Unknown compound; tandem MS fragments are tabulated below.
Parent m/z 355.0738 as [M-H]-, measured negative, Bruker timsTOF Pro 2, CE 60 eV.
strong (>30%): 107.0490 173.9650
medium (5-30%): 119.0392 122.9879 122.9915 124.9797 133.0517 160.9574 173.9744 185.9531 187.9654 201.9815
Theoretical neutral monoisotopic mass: 356.0807. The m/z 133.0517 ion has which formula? C6H5N4-. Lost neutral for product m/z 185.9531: C8H15N3O. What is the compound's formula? C15H18Cl2N4O2. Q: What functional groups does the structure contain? methoxy, tertiary amine, benzene ring, pyrrolidine, aryl chloride. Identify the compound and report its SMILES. COc1c(Cl)cc(Cl)cc1CN1CC(OC)C(c2c[nH]nn2)C1.
